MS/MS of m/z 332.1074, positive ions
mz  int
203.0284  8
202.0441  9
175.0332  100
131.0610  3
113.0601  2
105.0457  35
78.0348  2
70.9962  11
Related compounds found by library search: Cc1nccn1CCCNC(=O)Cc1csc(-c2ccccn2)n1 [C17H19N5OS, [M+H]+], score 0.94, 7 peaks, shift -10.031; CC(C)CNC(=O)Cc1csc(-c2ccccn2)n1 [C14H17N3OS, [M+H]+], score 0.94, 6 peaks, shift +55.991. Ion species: [M+H]+. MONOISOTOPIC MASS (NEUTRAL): 331.0991. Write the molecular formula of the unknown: C16H17N3O3S. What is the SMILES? O=C(Cc1csc(-c2ccccn2)n1)NCCOC(=O)C1CC1. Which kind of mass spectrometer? Bruker timsTOF Pro 2. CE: 60 eV. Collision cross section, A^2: 174.7.
